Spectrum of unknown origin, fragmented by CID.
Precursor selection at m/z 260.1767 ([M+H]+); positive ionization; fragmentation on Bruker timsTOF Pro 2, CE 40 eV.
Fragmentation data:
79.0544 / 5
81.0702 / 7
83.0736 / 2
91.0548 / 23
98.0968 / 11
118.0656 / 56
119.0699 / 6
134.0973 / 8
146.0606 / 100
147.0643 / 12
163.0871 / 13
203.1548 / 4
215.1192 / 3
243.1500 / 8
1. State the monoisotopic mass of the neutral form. 259.1685
2. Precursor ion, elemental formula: C15H22N3O+
3. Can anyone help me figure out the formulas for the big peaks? 243.1500 C15H19N2O+, 203.1548 C13H19N2+, 163.0871 C9H11N2O+, 146.0606 C9H8NO+, 118.0656 C8H8N+, 98.0968 C6H12N+, 81.0702 C6H9+, 79.0544 C6H7+
4. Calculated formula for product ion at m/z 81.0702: C6H9+
5. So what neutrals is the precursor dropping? H3N (ammonia) to 243.1500
6. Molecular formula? C15H21N3O
7. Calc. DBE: 7
8. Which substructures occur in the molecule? amide, secondary amine, pyridine, pyrrolidine
9. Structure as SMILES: CC1(C)NCCC1NC(=O)c1ccnc(C2CC2)c1
